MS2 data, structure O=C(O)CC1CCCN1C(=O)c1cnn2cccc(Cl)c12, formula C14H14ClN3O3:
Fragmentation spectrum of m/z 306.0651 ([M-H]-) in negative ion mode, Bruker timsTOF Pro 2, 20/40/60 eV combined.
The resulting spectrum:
115.029;17
128.072;5
151.007;100
157.028;8
226.100;15
262.076;70
306.066;16
CCS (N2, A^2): 171.4
